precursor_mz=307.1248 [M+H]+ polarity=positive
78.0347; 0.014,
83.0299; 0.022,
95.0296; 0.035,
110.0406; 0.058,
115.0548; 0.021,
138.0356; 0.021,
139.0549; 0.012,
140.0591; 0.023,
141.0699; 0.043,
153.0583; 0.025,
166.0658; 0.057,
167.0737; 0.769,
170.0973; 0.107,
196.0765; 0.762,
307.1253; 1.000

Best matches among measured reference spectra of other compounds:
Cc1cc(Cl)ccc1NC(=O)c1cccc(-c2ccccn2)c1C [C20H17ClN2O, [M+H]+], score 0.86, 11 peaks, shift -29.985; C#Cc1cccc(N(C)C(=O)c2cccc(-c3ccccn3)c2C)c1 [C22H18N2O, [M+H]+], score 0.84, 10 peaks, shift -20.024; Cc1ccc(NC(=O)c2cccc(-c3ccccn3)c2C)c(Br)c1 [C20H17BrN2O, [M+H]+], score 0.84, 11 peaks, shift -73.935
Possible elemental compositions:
C19H15FN2O (+2.2 ppm), C16H19FN2OS (-8.8 ppm), C12H20FN2O4P (+10.0 ppm); 41 CHNOPSFCl formulas within 10 ppm
Elemental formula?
C19H15FN2O
Best-matching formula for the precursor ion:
C19H16FN2O+
What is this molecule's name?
N-(3-fluorophenyl)-2-methyl-3-(pyridin-2-yl)benzamide
Please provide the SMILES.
Cc1c(C(=O)Nc2cccc(F)c2)cccc1-c1ccccn1
Which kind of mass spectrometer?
Bruker timsTOF Pro 2
CE:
20/40/60 eV combined
CCS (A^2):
179.8
